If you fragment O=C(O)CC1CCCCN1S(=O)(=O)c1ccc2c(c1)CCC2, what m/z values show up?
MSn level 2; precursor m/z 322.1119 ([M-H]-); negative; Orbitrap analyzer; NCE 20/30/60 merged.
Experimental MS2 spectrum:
++ (5-30%) at m/z 63.963 64.970 132.082 181.033 196.044 322.112.
+++ (above 30% of base peak) at m/z 278.122.
